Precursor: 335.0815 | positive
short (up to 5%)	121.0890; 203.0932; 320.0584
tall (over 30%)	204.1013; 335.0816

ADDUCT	[M+H]+
NEUTRAL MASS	334.0736
FORMULA	C14H14N4O4S
SMILES	CN(C)c1cccc(-c2nnc(NS(=O)(=O)c3ccoc3)o2)c1
INSTRUMENT	Bruker timsTOF Pro 2
COLLISION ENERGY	20 eV
CCS	189.2
